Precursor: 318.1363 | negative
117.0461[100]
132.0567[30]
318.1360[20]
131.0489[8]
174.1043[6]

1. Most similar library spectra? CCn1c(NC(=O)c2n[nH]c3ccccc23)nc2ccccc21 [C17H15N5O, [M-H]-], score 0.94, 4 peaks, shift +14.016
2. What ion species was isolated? [M-H]-
3. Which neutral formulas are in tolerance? C18H17N5O (+0.8 ppm), C10H21N7O3S (+2.9 ppm), C9H20F3N5O4 (-9.9 ppm); 34 CHNOPSFCl formulas within 10 ppm
4. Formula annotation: C18H17N5O
5. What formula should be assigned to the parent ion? C18H16N5O-
6. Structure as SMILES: n1c(NC(=O)c2n[nH]c3ccccc23)n(CCC)c2ccccc12
7. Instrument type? Bruker timsTOF Pro 2
8. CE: 20/40/60 eV combined
9. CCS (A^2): 179.3
